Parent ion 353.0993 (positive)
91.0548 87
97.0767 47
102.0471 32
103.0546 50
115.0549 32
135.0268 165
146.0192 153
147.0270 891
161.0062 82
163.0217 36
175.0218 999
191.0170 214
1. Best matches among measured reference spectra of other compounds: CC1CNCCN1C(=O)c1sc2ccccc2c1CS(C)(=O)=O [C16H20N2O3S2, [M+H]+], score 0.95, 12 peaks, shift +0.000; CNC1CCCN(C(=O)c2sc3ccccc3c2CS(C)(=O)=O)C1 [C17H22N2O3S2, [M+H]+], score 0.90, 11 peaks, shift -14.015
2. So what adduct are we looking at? [M+H]+
3. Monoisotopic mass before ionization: 352.0915
4. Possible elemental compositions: C16H20N2O3S2 (+1.4 ppm), C10H18Cl2N8O2 (-2.7 ppm), C14H9FN10O (-7.0 ppm); 120 CHNOPSFCl formulas within 10 ppm
5. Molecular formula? C16H20N2O3S2
6. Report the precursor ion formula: C16H21N2O3S2+
7. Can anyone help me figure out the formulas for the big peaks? 175.0218 C10H7OS+; 163.0217 C9H7OS+; 161.0062 C9H5OS+; 147.0270 C9H7S+; 146.0192 C9H6S+; 135.0268 C8H7S+; 97.0767 C5H9N2+
8. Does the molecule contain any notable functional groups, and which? amide, sulfone, secondary amine, benzene ring, piperazine, thiophene
9. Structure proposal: c12ccccc1c(CS(C)(=O)=O)c(C(=O)N1CCNC(C)C1)s2
10. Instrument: Bruker timsTOF Pro 2
11. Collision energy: 60 eV
12. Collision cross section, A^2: 176.8
